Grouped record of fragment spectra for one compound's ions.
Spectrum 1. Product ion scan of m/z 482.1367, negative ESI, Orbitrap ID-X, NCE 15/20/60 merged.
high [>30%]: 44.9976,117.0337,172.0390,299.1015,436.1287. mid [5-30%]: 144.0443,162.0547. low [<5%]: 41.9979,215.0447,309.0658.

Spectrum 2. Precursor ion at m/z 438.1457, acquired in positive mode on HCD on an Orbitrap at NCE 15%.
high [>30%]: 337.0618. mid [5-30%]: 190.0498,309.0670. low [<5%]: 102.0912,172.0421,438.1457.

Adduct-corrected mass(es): 437.1385 from 482.1367 as [M+HCOO]-, 437.1384 from 438.1457 as [M+H]+.
- Best-fit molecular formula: C23H20FN3O5
- Fragmentation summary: from the [M+HCOO]- precursor, 41.9979 CNO-
- SMILES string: O=C(Cn1c(=O)n(-c2ccc(F)cc2)c(=O)c2oc3ccccc3c21)NCC1CCCO1
